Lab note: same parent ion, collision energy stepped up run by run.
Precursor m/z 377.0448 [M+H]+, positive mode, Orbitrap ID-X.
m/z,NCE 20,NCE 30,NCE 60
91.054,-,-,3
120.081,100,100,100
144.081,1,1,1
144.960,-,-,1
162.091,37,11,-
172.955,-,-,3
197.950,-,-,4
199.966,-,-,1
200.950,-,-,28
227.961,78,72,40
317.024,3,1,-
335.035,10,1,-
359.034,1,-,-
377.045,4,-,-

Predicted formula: C18H14Cl2N2O3
Can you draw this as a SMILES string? CC(=O)N(CN1C(=O)c2cc(Cl)c(Cl)cc2C1=O)c1ccccc1C
